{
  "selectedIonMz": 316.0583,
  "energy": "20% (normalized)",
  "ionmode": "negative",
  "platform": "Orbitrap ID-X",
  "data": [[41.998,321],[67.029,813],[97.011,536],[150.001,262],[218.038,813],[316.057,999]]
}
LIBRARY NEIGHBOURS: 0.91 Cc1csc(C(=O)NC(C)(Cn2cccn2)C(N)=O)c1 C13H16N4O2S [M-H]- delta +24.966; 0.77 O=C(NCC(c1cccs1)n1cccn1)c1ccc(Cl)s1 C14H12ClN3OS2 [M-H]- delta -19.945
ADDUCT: [M-H]-
NEUTRAL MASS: 317.0657
FORMULA: C15H15N3OS2
RDBE: 10
SMILES: Cc1csc(C(=O)NCC(c2ccsc2)n2cccn2)c1
